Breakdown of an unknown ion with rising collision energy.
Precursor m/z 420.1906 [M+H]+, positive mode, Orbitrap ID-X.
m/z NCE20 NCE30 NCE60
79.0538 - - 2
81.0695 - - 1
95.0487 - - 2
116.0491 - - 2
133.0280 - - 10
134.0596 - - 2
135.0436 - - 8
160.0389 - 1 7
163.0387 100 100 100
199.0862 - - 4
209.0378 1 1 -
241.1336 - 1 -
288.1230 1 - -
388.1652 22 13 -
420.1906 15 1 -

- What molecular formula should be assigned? C24H25N3O4
- Putative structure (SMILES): COC(=O)c1ccccc1C(=O)N1CCCC(Cc2nc(-c3ccccc3C)no2)C1
